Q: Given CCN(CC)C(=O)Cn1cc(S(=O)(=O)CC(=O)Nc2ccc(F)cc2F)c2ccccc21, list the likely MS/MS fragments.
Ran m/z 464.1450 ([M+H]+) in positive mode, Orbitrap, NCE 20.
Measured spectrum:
130.0657:3 230.1414:42[C14H18N2O+] 231.1491:23[C14H19N2O+] 243.1490:21 293.0954:4[C14H17N2O3S+] 311.1059:100 335.1054:16[C16H19N2O4S+] 464.1433:14[C22H24F2N3O4S+]
